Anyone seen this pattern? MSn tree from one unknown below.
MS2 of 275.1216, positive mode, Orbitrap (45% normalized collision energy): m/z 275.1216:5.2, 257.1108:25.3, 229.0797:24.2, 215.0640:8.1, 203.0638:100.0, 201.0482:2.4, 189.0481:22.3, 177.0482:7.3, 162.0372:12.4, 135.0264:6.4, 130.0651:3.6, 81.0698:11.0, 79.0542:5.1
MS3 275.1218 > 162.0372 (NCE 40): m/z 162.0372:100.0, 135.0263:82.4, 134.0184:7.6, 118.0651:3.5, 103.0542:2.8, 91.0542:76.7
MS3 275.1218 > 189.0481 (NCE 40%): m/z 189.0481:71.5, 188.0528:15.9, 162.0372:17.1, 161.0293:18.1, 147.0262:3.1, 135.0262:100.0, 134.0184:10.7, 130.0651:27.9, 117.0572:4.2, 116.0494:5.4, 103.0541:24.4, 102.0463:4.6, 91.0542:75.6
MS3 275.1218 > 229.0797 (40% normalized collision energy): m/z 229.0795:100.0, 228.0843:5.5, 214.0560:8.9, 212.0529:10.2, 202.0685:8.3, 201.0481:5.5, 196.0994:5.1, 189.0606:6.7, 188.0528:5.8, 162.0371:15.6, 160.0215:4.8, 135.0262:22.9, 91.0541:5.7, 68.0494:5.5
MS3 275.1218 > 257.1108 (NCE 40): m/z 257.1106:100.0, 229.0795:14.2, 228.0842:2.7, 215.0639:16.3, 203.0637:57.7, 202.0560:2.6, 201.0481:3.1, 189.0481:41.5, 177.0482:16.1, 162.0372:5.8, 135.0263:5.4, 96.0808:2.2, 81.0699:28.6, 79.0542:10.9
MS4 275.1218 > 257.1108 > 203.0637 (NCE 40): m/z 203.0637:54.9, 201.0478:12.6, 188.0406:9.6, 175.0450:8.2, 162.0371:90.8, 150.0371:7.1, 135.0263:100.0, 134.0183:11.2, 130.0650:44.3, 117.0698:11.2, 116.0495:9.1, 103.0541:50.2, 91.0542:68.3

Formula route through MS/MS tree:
C15H19N2OS+ -(C6H11NO)-> C9H8NS+
C15H19N2OS+ -(C5H10O)-> C10H9N2S+
C15H19N2OS+ -(C2H6O)-> C13H13N2S+
C15H19N2OS+ -(H2O)-> C15H17N2S+ -(C4H6)-> C11H11N2S+
1. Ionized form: [M+H]+
2. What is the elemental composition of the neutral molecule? C15H18N2OS
3. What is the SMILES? OC1CCCN(c2ncc(-c3ccccc3)s2)CC1
